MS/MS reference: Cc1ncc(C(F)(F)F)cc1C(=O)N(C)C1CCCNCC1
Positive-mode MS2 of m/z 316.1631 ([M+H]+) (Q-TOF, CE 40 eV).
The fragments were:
mass & I(rel) \\
219.0748 & 5 \\
201.0638 & 9 \\
188.0320 & 9 \\
160.0370 & 6 \\
98.0969 & 100 \\
81.0703 & 5 \\
79.0545 & 3 \\
CCS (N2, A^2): 174.6
